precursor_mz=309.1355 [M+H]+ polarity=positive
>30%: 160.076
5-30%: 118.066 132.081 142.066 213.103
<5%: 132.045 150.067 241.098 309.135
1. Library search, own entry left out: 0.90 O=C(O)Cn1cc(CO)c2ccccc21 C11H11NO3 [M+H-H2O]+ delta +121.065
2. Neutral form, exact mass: 308.1273
3. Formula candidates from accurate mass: C8H18FN8O2P (+2.6 ppm), C17H16N4O2 (+2.9 ppm), C16H21ClN2O2 (-3.0 ppm), C13H21FO7 (+3.5 ppm); 35 CHNOPSFCl formulas within 10 ppm
4. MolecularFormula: C17H16N4O2
5. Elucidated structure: CC1Cc2ccccc2N1C(=O)c1cc(Cn2cccn2)on1
6. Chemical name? 2-methyl-1-{5-[(1H-pyrazol-1-yl)methyl]-1,2-oxazole-3-carbonyl}-2,3-dihydro-1H-indole
7. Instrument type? Bruker timsTOF Pro 2
8. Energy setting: 20 eV
9. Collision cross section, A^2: 172.4
